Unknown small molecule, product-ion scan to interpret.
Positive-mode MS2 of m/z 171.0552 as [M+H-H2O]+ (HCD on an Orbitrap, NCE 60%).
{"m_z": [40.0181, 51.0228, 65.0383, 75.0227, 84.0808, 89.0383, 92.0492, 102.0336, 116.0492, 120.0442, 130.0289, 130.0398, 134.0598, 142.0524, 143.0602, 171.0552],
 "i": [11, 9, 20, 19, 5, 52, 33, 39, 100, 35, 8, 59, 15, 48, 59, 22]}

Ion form [M+H-H2O]+; neutral M computed as 171.0552 + 17.0033 = 188.0585.
There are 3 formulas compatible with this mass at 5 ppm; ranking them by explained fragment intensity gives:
C10H8N2O2 -0.5 ppm, 85%
Looks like C10H8N2O2 is the answer: fragments fit, -0.5 ppm, RDBE 8.
Fragment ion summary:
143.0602 C9H7N2+, loss of carbon monoxide (CO)
142.0524 C9H6N2+, loss of CHO
89.0383 C7H5+, loss of C3H2N2O
75.0227 C6H3+, loss of C4H4N2O
Each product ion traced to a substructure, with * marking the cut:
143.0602 *c1ccccc1-c1ncc[nH]1
142.0524 *c1ccccc1-c1ncc[nH]1
75.0227 *c1ccccc1*
Conclusion: 2-(1H-imidazol-2-yl)benzoic acid, C10H8N2O2, O=C(O)c1ccccc1-c1ncc[nH]1.
